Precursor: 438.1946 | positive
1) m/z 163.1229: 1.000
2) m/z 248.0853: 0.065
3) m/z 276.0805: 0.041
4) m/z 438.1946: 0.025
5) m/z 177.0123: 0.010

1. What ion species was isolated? [M+H]+
2. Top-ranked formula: C23H27N5O2S
3. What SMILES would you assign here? CCCC(NC(=O)c1cnc2snc(C)c2c1)C(=O)Nc1cccc(N2CCCC2)c1
4. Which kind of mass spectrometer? Orbitrap ID-X
5. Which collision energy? 15% (normalized)
